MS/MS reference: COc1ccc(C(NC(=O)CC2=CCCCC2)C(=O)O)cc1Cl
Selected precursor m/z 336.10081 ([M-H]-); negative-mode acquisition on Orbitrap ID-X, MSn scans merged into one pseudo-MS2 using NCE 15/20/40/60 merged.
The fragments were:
Peak: 58.02951, Intensity: 2 <C2H4NO-> / Peak: 118.02988, Intensity: 2 / Peak: 120.08191, Intensity: 7 <C8H10N-> / Peak: 121.06592, Intensity: 4 <C8H9O-> / Peak: 134.06107, Intensity: 2 <C8H8NO-> / Peak: 151.99087, Intensity: 6 <C7H3ClNO-> / Peak: 154.00641, Intensity: 55 <C7H5ClNO-> / Peak: 218.05026, Intensity: 17 / Peak: 226.12364, Intensity: 6 <C15H16NO-> / Peak: 228.13906, Intensity: 4 <C15H18NO-> / Peak: 233.07337, Intensity: 4 / Peak: 256.13406, Intensity: 7 <C16H18NO2-> / Peak: 276.07953, Intensity: 7 <C15H15ClNO2-> / Peak: 277.08727, Intensity: 10 <C15H16ClNO2-> / Peak: 292.11046, Intensity: 100 <C16H19ClNO2->
